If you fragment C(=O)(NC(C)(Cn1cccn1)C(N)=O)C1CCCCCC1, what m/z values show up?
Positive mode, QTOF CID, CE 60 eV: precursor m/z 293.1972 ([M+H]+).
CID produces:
> 70.0659=24
> 79.0563=42
> 81.0468=16
> 81.0721=31
> 84.0444=29
> 97.1041=36
> 107.0609=100
> 109.0640=45
